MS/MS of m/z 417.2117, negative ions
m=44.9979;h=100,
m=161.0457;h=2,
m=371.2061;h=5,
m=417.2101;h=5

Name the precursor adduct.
[M+HCOO]-
Which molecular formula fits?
C19H32O7
Product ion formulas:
371.2061 C19H31O7-, 44.9979 CHO2-
Unsaturation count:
4
Is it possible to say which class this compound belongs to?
Lipids and lipid-like molecules / Prenol lipids
Q: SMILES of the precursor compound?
OC1C(CO)OC(OC2CC(C)C(C=CC(C)=O)C(C)(C)C2)C(O)C1O
Found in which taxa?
Alangium premnifolium
Instrument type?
Orbitrap ID-X
Which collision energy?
NCE 20
